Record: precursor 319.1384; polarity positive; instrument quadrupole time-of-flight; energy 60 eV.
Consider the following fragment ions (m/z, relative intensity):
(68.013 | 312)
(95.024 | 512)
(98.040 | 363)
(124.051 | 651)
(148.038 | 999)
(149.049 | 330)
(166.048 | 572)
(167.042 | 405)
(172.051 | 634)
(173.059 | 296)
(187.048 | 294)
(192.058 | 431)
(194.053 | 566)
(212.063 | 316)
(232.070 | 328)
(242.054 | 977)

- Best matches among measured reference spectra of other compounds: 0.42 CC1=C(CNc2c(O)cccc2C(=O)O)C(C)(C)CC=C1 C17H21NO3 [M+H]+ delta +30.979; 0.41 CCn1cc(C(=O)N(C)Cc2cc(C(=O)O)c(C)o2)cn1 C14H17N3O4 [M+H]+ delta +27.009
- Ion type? [M+H]+
- Candidate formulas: C14H22O8 (-1.1 ppm), C9H23ClN4O6 (+1.6 ppm), C13H17F3N4O2 (+2.4 ppm), C11H14N10O2 (+3.2 ppm), C13H25F3OS2 (+3.9 ppm); 44 CHNOPSFCl formulas within 10 ppm
- Formula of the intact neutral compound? C13H17F3N4O2
- Compound: (3S,4S)-1-[3-(propan-2-yloxy)pyrazin-2-yl]-4-(trifluoromethyl)pyrrolidine-3-carboxamide
- Structure, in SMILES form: CC(C)Oc1nccnc1N1CC(C(N)=O)C(C(F)(F)F)C1
